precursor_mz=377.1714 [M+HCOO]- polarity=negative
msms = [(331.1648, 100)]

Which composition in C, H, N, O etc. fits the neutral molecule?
C18H24N2O4
What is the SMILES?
COc1ccc2cc(C(=O)NCC3(OCCO)CCCC3)[nH]c2c1
Instrument:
Orbitrap ID-X
Energy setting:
15% (normalized)
